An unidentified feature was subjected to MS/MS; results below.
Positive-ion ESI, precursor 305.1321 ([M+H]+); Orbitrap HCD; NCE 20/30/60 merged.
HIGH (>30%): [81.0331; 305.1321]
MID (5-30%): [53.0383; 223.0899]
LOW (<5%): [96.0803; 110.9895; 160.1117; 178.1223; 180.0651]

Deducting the [M+H]+ adduct from the precursor gives 305.1321 - 1.0073 = 304.1248 Da.
Of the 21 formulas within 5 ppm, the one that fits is C16H20N2O2S (+0.9 ppm, RDBE 8).
Fragment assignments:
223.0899 C11H15N2OS+, loss of C5H6O
110.9895 C5H3OS+, loss of C11H18N2O
81.0331 C5H5O+, loss of C11H16N2OS
53.0383 C4H5+, loss of C12H16N2O2S
Correct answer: O=C(NCC1CCN(Cc2ccco2)CC1)c1cccs1 with formula C16H20N2O2S
